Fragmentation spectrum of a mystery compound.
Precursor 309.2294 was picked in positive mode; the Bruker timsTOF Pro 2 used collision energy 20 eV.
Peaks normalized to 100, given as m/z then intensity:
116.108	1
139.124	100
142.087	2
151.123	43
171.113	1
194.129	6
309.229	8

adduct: [M+H]+
formula: C16H28N4O2
smiles: CCc1nn(C)c(CC)c1CNC(=O)NCC1(C)CCCO1
name: 3-[(3,5-diethyl-1-methyl-1H-pyrazol-4-yl)methyl]-1-[(2-methyloxolan-2-yl)methyl]urea
